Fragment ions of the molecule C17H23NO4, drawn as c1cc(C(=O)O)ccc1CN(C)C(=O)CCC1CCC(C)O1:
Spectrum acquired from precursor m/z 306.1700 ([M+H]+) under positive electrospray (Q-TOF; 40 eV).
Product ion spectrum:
Mz 77.0386 Int 3 <C6H5+>
Mz 79.0544 Int 4 <C6H7+>
Mz 81.0700 Int 15 <C6H9+>
Mz 95.0860 Int 11 <C7H11+>
Mz 107.0497 Int 32 <C7H7O+>
Mz 123.0808 Int 3 <C8H11O+>
Mz 135.0448 Int 100 <C8H7O2+>
